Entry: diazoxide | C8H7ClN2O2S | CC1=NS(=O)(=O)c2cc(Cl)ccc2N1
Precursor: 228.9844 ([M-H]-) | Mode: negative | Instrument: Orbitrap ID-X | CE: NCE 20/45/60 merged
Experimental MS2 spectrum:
228.9837 (100) C8H6ClN2O2S-
129.0454 (22) C8H5N2-
125.0033 (17) C6H4ClN-
140.9982 (14)
165.0220 (9) C8H6ClN2-
123.9953 (3) C6H3ClN-
188.9651 (2) C6H4ClNO2S-
